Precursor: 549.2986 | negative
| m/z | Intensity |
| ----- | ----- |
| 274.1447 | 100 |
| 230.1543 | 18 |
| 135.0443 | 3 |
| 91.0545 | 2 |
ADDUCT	[2M-H]-
FORMULA	C16H21NO3
SMILES	O=C(Cc1cccc(C(=O)O)c1)NCC1CCCCC1
INSTRUMENT	Bruker timsTOF Pro 2
COLLISION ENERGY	40 eV
CCS	233.1
